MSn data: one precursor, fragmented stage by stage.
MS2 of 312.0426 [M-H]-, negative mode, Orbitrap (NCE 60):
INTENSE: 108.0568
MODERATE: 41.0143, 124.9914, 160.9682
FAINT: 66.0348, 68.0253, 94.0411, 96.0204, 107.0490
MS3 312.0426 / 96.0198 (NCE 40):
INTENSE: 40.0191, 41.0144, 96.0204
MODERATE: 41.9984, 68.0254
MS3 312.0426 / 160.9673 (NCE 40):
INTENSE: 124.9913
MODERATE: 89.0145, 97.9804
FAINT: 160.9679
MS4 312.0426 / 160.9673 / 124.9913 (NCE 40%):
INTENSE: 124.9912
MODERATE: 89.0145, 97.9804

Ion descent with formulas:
C12H12Cl2N5O-, minus C9H10Cl2N2 gives C3H2N3O-
C12H12Cl2N5O-, minus C7H9N3O gives C5H3Cl2N2-, minus ClH gives C5H2ClN2-
{"formula": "C12H13Cl2N5O", "smiles": "Clc1cnc(NCC2CCC(c3ncn[nH]3)O2)c(Cl)c1"}
